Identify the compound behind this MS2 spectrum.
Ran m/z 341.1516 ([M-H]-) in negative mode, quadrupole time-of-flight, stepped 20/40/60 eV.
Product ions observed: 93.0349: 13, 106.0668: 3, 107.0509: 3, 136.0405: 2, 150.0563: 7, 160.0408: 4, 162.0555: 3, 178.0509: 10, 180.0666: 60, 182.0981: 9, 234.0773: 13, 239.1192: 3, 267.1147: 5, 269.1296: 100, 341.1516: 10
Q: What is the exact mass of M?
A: 342.1580
Q: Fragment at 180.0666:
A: C9H10NO3-
Q: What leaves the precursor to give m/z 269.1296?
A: C3H4O2
Q: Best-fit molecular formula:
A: C19H22N2O4
Q: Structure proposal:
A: Cc1cccc(NC(=O)C(C)Oc2cccc(C(=O)NCCO)c2)c1
